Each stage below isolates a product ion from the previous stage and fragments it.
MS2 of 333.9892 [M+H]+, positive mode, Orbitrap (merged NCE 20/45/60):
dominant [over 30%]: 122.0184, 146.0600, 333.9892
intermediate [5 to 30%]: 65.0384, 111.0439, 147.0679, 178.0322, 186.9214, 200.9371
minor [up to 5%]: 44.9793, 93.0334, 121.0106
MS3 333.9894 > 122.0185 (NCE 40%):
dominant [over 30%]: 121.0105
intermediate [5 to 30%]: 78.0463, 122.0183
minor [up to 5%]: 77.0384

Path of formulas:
C15H13BrNOS+ -(C8H7BrNO)-> C7H6S+
Formula	C15H12BrNOS
Name	2-{2-[(4-bromophenyl)sulfanyl]ethyl}-1,3-benzoxazole
Smiles	c1cc(Br)ccc1SCCc1nc2ccccc2o1
